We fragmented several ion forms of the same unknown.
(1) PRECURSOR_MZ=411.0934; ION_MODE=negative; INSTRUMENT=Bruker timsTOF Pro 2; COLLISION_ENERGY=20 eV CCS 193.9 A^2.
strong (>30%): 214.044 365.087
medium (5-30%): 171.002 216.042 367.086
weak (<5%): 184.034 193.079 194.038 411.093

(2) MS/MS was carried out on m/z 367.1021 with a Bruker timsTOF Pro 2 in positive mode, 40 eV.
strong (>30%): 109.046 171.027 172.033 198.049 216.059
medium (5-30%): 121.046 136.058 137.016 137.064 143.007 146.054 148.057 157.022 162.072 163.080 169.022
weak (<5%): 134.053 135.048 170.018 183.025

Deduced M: 366.0952 from 411.0934 as [M+HCOO]-; 366.0948 from 367.1021 as [M+H]+.
Deduce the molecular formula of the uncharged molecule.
C18H17ClF2N2O2
What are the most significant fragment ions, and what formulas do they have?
from the [M+H]+ precursor, 216.059 C10H12ClFNO+, 162.072 C10H9FN+, 137.064 C8H8FN+, 135.048 C8H6FN+, 134.053 C9H7F+
2D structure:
O=C(NCc1ccc(F)cc1)N1CCOC(c2ccc(F)c(Cl)c2)C1
